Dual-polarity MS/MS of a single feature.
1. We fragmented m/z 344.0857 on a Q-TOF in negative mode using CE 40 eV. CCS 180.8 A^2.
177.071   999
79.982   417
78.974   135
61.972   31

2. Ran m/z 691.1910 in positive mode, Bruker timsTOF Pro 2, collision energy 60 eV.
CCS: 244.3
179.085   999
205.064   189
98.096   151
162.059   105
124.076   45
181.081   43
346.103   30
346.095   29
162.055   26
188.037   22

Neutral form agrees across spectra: 345.0930 from 344.0857 as [M-H]-, 345.0919 from 691.1910 as [2M+H]+.
Deduce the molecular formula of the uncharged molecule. C14H20ClN3O3S
What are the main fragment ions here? from the [2M+H]+ precursor, 205.064 C7H13N2O3S+, 162.059 C6H12NO2S+, 124.076 C7H10NO+, 98.096 C6H12N+
Molecular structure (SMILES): NS(=O)(=O)CC1CCN(C(=O)NCc2cccc(Cl)c2)CC1
